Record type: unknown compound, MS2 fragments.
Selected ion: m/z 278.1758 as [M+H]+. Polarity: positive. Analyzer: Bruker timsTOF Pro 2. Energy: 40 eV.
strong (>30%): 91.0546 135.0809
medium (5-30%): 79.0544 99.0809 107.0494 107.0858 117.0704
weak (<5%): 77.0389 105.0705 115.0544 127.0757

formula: C16H23NO3
smiles: CCOc1ccccc1CNC(=O)C1CCCOC1C
